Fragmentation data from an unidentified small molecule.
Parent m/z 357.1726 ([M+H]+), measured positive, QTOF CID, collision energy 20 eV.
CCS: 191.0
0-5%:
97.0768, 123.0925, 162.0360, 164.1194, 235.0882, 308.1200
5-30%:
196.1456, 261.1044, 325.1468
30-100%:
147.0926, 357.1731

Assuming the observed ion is [M+H]+, M is 357.1726 - 1.0073 = 356.1653 Da.
formula_candidates=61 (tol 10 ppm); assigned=C19H21FN4O2; error=+1.3 ppm; rdbe=11
Working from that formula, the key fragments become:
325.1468 C18H18FN4O+, loss of methanol (CH4O)
261.1044 C14H14FN2O2+, loss of C5H8N2
162.0360 C9H5FNO+, loss of C10H17N3O
Cleaved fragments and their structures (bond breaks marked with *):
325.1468 *C1CC(c2nc(C)c(C)[nH]2)N(C(=O)c2cc3c(F)cccc3[nH]2)C1
261.1044 *C1CC(OC)CN1C(=O)c1cc2c(F)cccc2[nH]1
162.0360 *C(=O)c1cc2c(F)cccc2[nH]1
Compound: COC1CC(c2nc(C)c(C)[nH]2)N(C(=O)c2cc3c(F)cccc3[nH]2)C1; Formula: C19H21FN4O2
